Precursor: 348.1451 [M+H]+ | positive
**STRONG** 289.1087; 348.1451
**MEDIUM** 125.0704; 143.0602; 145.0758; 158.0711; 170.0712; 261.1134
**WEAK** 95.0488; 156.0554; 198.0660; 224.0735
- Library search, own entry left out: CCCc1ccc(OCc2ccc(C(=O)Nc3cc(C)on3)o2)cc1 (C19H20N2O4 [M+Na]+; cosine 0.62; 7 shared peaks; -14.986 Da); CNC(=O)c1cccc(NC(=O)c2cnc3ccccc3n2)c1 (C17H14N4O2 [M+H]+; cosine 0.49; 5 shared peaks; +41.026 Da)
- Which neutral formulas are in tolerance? C11H18F5N5O2 (-0.7 ppm), C19H17N5O2 (-1.2 ppm), C15H26Cl2F3N (-4.7 ppm); 33 CHNOPSFCl formulas within 5 ppm
- Determine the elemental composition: C19H17N5O2
- Which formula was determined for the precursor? C19H18N5O2+
- Write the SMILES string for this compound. CNC(=O)c1cccc(N2CC(O)=C(c3nc4ccccc4[nH]3)C2=N)c1
- Identify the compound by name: 3-[3-(1H-benzimidazol-2-yl)-4-hydroxy-2-imino-2,5-dihydro-1H-pyrrol-1-yl]-N-methylbenzamide
- Instrument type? Orbitrap ID-X
- Collision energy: merged NCE 20/45/60
